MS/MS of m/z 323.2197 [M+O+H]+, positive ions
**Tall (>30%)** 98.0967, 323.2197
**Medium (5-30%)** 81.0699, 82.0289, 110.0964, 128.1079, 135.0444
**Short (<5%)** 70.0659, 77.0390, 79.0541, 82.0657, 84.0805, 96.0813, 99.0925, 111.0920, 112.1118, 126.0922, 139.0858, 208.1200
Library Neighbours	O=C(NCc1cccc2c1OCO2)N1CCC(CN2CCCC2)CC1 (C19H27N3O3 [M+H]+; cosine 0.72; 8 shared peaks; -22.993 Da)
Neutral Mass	306.2168
Formula	C15H26N6O
Smiles	CN1CCCCC1CN1CCN(C(=O)c2cnnn2C)CC1
Instrument	Bruker timsTOF Pro 2
Collision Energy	20/40/60 eV combined
Ccs	183.8
